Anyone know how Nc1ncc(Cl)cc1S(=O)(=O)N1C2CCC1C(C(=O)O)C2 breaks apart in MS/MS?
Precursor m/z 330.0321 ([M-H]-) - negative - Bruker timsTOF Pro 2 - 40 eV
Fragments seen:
S > 30 %	141.994, 190.969, 205.980, 286.044
M 5–30 %	124.990, 125.999, 127.007, 141.022, 160.044, 189.961, 225.034, 231.996
Collision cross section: 168.9
